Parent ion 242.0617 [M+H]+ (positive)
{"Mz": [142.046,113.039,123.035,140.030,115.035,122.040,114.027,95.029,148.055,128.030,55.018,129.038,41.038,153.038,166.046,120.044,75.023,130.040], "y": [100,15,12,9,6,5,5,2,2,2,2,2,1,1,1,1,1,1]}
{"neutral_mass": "241.0550", "candidate_formulas": "C7H8FN7S (-0.7 ppm), C9H11F4NS (-1.7 ppm), C11H9F2NO3 (-2.6 ppm); 11 CHNOPSFCl formulas within 5 ppm", "formula": "C11H9F2NO3", "groups": "carboxylic acid; lactam; benzene ring; aryl fluoride", "smiles": "O=C(O)C1CC(=O)N(c2ccc(F)cc2F)C1", "instrument": "Orbitrap ID-X", "collision_energy": "NCE 60%"}
